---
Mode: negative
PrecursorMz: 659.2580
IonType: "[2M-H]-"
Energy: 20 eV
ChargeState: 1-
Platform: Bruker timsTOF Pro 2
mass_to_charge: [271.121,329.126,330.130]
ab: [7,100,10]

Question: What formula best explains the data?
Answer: C16H18N4O4
Question: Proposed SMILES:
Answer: n1(CC2CCCN2C(=O)c2ccc(OCC(=O)O)cc2)cncn1
